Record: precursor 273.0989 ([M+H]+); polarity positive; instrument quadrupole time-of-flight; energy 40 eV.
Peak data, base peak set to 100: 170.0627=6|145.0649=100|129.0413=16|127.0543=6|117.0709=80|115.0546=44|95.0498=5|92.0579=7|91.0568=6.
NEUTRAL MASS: 272.0909
PRECURSOR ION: C13H13N4O3+
FORMULA: C13H12N4O3
GROUPS: amide, benzene ring, furan
SMILES: CC(NC(=O)c1nc(=O)[nH][nH]1)c1cc2ccccc2o1
